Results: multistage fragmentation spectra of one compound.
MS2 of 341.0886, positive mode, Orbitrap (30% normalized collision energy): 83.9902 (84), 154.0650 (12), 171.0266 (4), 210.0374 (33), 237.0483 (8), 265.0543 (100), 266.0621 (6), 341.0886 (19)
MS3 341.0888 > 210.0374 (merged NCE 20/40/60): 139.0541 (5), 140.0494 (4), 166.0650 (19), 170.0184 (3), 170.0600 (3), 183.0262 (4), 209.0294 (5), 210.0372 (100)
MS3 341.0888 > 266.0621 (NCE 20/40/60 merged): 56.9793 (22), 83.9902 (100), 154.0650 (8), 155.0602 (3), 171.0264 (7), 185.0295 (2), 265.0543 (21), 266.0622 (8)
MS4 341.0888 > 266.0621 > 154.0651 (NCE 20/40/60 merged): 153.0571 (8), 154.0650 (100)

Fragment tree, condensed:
C17H17N4S2+ -(C3H7S)-> C14H10N4S+
How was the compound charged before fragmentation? [M+H]+. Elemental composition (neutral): C17H16N4S2. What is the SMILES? CCCSCc1nnc2sc(-c3cccc4ccccc34)nn12.
